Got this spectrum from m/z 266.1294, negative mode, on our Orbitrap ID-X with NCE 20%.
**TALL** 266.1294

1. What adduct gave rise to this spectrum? [M-H]-
2. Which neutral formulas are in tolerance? C8H21N5O3S (+0.6 ppm), C16H17N3O (-1.8 ppm), C8H19ClFN7 (-2.9 ppm), C11H17F4N3 (+3.1 ppm), C9H14FN9 (+4.0 ppm)
3. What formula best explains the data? C16H17N3O
